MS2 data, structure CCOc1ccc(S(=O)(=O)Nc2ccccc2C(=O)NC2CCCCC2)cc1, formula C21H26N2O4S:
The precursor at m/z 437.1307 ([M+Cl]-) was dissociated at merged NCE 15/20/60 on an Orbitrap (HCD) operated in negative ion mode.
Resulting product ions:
major [>30%]: m/z 308.1530,401.1539 [C21H25N2O4S-]
moderate [5-30%]: m/z 96.9596 [HO4S-],108.0216,156.9961 [C6H5O3S-],182.0609,183.0686
minor [<5%]: m/z 96.9692,155.9886,307.1451
